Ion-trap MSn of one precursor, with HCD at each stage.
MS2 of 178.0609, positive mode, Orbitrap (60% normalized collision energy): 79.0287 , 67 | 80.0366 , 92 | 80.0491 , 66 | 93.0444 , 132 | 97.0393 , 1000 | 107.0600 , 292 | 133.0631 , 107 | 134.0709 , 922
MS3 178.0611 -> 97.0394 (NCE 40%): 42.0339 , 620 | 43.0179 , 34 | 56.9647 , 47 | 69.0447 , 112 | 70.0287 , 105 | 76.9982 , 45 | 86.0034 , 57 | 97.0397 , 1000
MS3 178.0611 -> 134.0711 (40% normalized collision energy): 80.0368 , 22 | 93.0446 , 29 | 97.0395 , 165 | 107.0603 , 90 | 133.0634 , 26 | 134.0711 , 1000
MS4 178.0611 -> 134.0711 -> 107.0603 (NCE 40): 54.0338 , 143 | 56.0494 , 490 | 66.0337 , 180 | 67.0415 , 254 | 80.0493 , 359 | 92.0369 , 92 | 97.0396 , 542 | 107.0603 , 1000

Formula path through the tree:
C8H8N3O2+ -(CO2)-> C7H8N3+ -(CHN)-> C6H7N2+
1. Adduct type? [M+H]+
2. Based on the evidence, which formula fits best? C8H7N3O2
3. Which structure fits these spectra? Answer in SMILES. c1ccnc2nc(C)c(C(=O)O)n12
4. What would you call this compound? 2-methylimidazo[1,2-a]pyrimidine-3-carboxylic acid
